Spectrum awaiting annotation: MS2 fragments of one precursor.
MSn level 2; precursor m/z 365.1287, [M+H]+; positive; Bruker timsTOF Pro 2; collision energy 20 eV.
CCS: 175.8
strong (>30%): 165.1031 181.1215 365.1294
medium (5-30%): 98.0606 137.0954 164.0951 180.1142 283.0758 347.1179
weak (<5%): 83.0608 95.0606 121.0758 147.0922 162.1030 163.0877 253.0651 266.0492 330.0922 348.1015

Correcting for [M+H]+, the parent compound comes out at 365.1287 - 1.0073 = 364.1214 Da.
10 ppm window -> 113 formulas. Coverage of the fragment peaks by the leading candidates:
C16H18ClFN6O -0.1 ppm, 100%
C15H18FN6O2P +0.4 ppm, 100%
C24H16N2O2 +0.7 ppm, 100%
C14H14F2N8O2 +1.8 ppm, 100%
C16H20N4O4S +2.5 ppm, 100%
C24H16N2O2 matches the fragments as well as C16H20N4O4S; still, the formula is C16H20N4O4S (+2.5 ppm, RDBE 9).
Main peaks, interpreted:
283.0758 C12H15N2O4S+, loss of C4H6N2
180.1142 C9H14N3O+, loss of C7H7NO3S
165.1031 C9H13N2O+, loss of C7H8N2O3S
164.0951 C9H12N2O+, loss of C7H9N2O3S
98.0606 C5H8NO+, loss of C11H13N3O3S
Fragment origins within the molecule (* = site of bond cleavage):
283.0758 *C1OCCCC1NS(=O)(=O)c1cccc(C(N)=O)c1
180.1142 *NC1CCCOC1c1cnn(C)c1
165.1031 *C1CCCOC1c1cnn(C)c1
164.0951 *C1CCCOC1c1cnn(C)c1
Result: 3-{[(2R,3S)-2-(1-methyl-1H-pyrazol-4-yl)oxan-3-yl]sulfamoyl}benzamide | C16H20N4O4S | Cn1cc(C2OCCCC2NS(=O)(=O)c2cccc(C(N)=O)c2)cn1
